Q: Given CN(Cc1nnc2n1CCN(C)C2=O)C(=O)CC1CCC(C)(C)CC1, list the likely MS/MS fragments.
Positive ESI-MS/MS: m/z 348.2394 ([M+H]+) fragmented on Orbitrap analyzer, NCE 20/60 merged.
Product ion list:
+++ (>30%): 44.049,69.070,153.077,348.239
++ (5-30%): 57.070,83.085,128.082,196.119
